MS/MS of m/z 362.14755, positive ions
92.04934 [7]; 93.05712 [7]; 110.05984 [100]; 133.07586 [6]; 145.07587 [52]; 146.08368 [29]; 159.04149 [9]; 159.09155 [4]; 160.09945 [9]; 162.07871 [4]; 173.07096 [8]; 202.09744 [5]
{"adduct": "[M+H]+", "neutral_mass": "361.1402", "formula": "C19H18F3N3O", "precursor_ion": "C19H19F3N3O+", "groups": "amide, benzene ring, pyridine, imidazole, trifluoromethyl", "smiles": "Cc1ccn2c(C(=O)N(C)Cc3cccc(C(F)(F)F)c3)c(C)nc2c1", "instrument": "Orbitrap ID-X", "collision_energy": "60% (normalized)"}
